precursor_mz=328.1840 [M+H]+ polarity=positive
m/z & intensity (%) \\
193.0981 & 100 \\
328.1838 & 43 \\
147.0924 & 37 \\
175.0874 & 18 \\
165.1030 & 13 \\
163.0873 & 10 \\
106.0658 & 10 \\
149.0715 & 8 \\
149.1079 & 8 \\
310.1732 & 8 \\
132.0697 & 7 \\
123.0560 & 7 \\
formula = C16H23F2N3O2
neutral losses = H2O (water) to 310.1732
smiles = Cn1cc(C(=O)NCC2CCC(F)(F)C2)c(C2CCOCC2)n1
name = N-[(3,3-difluorocyclopentyl)methyl]-1-methyl-3-(oxan-4-yl)-1H-pyrazole-4-carboxamide
instrument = Bruker timsTOF Pro 2
collision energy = stepped 20/40/60 eV
